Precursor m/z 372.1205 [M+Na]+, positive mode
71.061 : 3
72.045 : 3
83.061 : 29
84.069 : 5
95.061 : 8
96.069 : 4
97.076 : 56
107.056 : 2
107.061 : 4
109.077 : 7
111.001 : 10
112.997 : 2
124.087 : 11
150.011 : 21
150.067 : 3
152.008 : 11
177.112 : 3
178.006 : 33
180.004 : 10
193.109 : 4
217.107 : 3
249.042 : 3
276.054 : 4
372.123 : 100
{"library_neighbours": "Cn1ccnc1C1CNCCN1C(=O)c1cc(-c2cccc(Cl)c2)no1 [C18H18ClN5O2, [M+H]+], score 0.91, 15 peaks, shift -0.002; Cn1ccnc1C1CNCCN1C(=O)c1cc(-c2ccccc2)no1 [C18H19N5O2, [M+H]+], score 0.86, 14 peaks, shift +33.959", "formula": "C16H20ClN5O2", "smiles": "Cn1cc(C(=O)NCC2CCCN2C(=O)c2cc(Cl)cn2C)cn1", "instrument": "Bruker timsTOF Pro 2", "collision_energy": "stepped 20/40/60 eV", "ccs": "195.5"}
